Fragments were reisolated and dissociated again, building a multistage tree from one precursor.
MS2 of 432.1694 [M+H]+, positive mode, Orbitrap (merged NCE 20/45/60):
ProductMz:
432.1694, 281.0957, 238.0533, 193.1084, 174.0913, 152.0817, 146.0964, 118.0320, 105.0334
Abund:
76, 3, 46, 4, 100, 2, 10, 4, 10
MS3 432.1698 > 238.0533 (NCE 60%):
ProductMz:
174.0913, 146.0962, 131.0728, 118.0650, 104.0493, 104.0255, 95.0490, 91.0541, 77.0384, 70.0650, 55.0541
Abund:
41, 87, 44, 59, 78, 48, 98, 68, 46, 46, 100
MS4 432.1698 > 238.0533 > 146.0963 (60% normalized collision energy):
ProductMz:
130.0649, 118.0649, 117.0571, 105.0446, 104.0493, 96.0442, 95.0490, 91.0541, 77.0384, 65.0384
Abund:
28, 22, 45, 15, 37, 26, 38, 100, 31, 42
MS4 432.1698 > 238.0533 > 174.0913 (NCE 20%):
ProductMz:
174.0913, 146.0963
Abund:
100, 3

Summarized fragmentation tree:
C20H26N5O4S+ -(C9H14N4O)-> C11H12NO3S+ -(CO3S)-> C10H12N+
C20H26N5O4S+ -(C9H14N4O)-> C11H12NO3S+ -(O2S)-> C11H12NO+
Chemical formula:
C20H25N5O4S
Which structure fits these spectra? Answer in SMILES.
COc1ccc(N2CCN(C(=O)c3ccc(S(=O)(=O)N4CCCC4)cc3)CC2)nn1
